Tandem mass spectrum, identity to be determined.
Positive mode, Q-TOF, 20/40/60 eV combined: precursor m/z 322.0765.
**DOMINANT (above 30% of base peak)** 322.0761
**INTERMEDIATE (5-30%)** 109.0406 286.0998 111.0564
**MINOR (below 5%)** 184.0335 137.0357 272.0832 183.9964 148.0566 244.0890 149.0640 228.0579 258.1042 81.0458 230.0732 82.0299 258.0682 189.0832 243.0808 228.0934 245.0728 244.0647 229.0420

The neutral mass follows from [M+H]+ as 322.0765 - 1.0073 = 321.0692 Da.
Mass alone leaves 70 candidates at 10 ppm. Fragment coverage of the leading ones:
C12H14ClF2N3O3 +0.1 ppm, 89%
C11H14F2N3O4P +0.7 ppm, 90%
C15H13ClFN3O2 +3.7 ppm, 100%
C14H13FN3O3P +4.3 ppm, 90%
C7H17ClFN5O4S +5.7 ppm, 94%
Given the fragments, C15H13ClFN3O2 is the most plausible formula (+3.7 ppm; RDBE 10).
Fragment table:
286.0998 C15H13FN3O2+, loss of hydrogen chloride (ClH)
272.0832 C14H11FN3O2+, loss of CH3Cl
184.0335 C9H8ClFN+, loss of C6H6N2O2
183.9964 C8H4ClFNO+, loss of C7H10N2O
148.0566 C9H7FN+, loss of C6H7ClN2O2
Matched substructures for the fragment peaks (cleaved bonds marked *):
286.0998 *c1c(F)ccc2c1N(C(=O)c1cncc(OC)n1)CCC2
272.0832 *Oc1cncc(C(=O)N2CCCc3ccc(F)c(*)c32)n1
184.0335 *N1CCCc2ccc(F)c(Cl)c21
148.0566 *c1c(F)ccc2c1N(*)CCC2
Hit: 8-chloro-7-fluoro-1-(6-methoxypyrazine-2-carbonyl)-1,2,3,4-tetrahydroquinoline, C15H13ClFN3O2, C(=O)(c1cncc(OC)n1)N1CCCc2ccc(F)c(Cl)c21
